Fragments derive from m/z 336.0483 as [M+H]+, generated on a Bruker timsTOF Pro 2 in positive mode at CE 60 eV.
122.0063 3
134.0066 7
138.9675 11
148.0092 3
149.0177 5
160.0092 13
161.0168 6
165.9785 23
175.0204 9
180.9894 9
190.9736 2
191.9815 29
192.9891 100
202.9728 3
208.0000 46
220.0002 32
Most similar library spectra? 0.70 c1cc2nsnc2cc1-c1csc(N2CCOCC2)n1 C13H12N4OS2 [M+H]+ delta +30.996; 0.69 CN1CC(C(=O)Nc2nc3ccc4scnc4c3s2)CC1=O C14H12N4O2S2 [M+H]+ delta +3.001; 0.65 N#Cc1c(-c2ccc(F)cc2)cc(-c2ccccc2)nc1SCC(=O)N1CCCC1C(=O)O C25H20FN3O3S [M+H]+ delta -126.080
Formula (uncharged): C14H13N3O3S2
Fragment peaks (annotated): 220.0002 C9H6N3S2+; 208.0000 C8H6N3S2+; 192.9891 C8H5N2S2+; 191.9815 C8H4N2S2+
Identify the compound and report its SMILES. O=C(COC1CCOC1)Nc1nc2ccc3scnc3c2s1
